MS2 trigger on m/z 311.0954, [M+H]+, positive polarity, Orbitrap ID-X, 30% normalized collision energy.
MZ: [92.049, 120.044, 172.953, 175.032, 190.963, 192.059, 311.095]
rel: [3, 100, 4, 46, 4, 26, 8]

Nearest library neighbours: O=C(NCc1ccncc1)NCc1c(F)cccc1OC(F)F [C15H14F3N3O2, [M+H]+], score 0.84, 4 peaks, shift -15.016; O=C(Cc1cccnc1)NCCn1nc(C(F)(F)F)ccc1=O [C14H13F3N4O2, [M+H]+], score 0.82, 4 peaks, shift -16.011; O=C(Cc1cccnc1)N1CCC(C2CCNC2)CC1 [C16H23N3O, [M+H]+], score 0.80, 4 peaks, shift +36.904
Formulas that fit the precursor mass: C7H18Cl2F2N6O (-1.9 ppm), C15H18O5S (+2.0 ppm), C16H14N4OS (-2.3 ppm), C17H15N2O2P (+3.3 ppm), C11H17F2N2O4P (-4.1 ppm); 30 CHNOPSFCl formulas within 5 ppm
What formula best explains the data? C16H14N4OS
MS2 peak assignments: 192.059 C9H10N3S+, 175.032 C9H7N2S+, 120.044 C7H6NO+
Suggested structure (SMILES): O=C(Cc1cccnc1)NCc1nccnc1-c1ccsc1
